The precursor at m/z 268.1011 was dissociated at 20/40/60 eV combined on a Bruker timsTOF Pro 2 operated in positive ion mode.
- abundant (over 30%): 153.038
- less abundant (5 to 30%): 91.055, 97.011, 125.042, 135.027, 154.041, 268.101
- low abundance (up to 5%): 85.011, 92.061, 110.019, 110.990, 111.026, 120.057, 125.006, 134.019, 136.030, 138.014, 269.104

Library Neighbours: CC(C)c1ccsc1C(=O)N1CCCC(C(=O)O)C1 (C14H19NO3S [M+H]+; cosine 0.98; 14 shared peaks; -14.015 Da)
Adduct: [M+H]+
Candidate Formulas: C13H15ClFN3 (-0.1 ppm), C13H17NO3S (+3.4 ppm), C12H20Cl2FN (-7.0 ppm), C7H18N5O2PS (+7.3 ppm), C10H15F2NO5 (+7.5 ppm); 17 CHNOPSFCl formulas within 10 ppm
Formula: C13H17NO3S
Precursor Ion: C13H18NO3S+
Smiles: CC(C)c1ccsc1C(=O)N1CCC(C(=O)O)C1
